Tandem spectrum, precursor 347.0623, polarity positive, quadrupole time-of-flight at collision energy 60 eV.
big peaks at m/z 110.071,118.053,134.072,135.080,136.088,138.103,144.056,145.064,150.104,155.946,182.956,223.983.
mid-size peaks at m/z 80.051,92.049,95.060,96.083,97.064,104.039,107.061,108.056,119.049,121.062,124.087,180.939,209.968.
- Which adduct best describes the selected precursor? [M+H]+
- Formula: C14H15BrN6
- Report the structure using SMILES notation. Cn1cnnc1C1CCCN(c2ncc(Br)cc2C#N)C1
